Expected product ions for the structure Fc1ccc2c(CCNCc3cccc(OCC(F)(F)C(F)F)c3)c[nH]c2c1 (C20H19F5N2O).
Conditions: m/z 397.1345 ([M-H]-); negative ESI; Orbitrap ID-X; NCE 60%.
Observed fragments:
major (>30%): 70.993; 75.005 [C3HF2-]; 106.042 [C7H6O-]; 134.061 [C8H8NO-]; 160.056 [C10H7FN-]. moderate (5-30%): 91.000 [C3HF2O-]; 92.026 [C6H4O-]; 107.050 [C7H7O-]; 122.061 [C7H8NO-]; 134.041 [C8H5FN-]; 142.066 [C10H8N-]; 147.048 [C9H6FN-]; 148.056 [C9H7FN-]; 156.045; 170.061; 175.067 [C10H8FN2-]; 182.040; 202.047; 288.082.
